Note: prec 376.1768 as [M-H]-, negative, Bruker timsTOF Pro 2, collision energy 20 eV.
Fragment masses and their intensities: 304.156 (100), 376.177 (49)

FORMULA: C20H27NO6
NAME: 3-[N-(oxan-4-yl)-1-{4-[(oxolan-2-yl)methoxy]phenyl}formamido]propanoic acid
SMILES: C(=O)(c1ccc(OCC2CCCO2)cc1)N(CCC(=O)O)C1CCOCC1
